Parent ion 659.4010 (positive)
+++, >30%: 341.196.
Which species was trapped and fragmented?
[2M+Na]+
Neutral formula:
C17H26N4O2
Which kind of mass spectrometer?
Bruker timsTOF Pro 2
Collision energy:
20 eV
Collision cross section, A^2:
257.0
